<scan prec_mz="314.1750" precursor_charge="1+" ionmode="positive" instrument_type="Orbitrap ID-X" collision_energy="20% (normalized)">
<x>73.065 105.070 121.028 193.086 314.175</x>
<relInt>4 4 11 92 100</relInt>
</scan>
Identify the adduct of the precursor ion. [M+H]+. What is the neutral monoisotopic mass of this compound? 313.1678. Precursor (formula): C19H24NO3+. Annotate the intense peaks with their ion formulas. 193.086 C11H13O3+, 121.028 C7H5O2+, 105.070 C8H9+. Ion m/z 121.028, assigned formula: C7H5O2+. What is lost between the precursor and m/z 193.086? C8H11N. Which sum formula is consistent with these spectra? C19H23NO3. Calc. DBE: 9. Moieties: amide; benzene ring. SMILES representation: O=C(NCCc1ccccc1)c1ccc(OCCOCC)cc1.
